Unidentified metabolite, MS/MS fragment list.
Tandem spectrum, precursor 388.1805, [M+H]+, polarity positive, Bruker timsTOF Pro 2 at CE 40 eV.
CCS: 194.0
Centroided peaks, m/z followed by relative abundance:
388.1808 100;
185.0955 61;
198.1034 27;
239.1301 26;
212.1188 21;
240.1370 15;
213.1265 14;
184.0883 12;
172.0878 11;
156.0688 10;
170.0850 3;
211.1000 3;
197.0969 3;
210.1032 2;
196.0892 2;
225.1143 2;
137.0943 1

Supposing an [M+H]+ ion, M works out to 388.1805 - 1.0073 = 387.1732 Da.
Taking C19H25N5O2S from the 81 candidates at 10 ppm (+0.8 ppm error, RDBE 10).
The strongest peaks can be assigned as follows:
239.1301 C14H15N4+, loss of C5H11NO2S
212.1188 C13H14N3+, loss of C6H12N2O2S
198.1034 C12H12N3+, loss of C7H14N2O2S
184.0883 C11H10N3+, loss of C8H16N2O2S
172.0878 C10H10N3+, loss of C9H16N2O2S
156.0688 C10H8N2+, loss of C9H18N3O2S
Matched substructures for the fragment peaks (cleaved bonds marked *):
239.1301 *N1CCN(c2ccnc(-c3ccccc3)n2)CC1
172.0878 *N(*)c1ccnc(-c2ccccc2)n1
156.0688 *c1ccnc(-c2ccccc2)n1
The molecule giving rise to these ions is c1cccc(-c2nccc(N3CCN(S(=O)(=O)N4CCCCC4)CC3)n2)c1 (C19H25N5O2S).
